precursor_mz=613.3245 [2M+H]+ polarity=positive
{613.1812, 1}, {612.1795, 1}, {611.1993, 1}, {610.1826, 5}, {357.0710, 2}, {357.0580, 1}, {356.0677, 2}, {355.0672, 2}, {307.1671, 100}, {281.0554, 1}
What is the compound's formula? C17H18N6
Main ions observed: 307.1671 C17H19N6+
Structural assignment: CCc1nnc2n1CCN(c1ccnc(-c3ccccc3)n1)C2
Instrument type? Bruker timsTOF Pro 2
Collision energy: 20 eV
CCS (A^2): 232.3
